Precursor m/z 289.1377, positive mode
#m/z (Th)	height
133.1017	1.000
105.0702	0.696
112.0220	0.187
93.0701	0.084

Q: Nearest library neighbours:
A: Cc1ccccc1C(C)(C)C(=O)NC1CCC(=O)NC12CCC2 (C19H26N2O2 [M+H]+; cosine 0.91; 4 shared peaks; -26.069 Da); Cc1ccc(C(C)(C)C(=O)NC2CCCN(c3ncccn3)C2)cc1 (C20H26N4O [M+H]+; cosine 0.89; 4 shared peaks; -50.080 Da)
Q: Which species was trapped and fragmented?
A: [M+H]+
Q: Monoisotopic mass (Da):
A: 288.1296
Q: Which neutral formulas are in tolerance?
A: C16H20N2OS (+2.7 ppm), C10H23Cl2FN4 (+7.1 ppm), C18H21ClO (+8.1 ppm), C9H17FN8S (+8.1 ppm); 29 CHNOPSFCl formulas within 10 ppm
Q: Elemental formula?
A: C16H20N2OS
Q: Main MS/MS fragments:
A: 133.1017 C10H13+; 112.0220 C5H6NS+; 93.0701 C7H9+
Q: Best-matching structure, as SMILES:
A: C(Cc1nccs1)NC(=O)C(C)(C)c1ccc(C)cc1
Q: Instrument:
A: Bruker timsTOF Pro 2
Q: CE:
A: 40 eV
Q: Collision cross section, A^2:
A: 171.1
